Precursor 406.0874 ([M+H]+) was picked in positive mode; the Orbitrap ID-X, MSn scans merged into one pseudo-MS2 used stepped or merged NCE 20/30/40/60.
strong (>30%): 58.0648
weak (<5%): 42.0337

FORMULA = C17H20BrN5O2
SMILES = CN(C)Cc1nc(C(C)(C)NC(=O)c2cc3ccc(Br)cc3[nH]2)no1
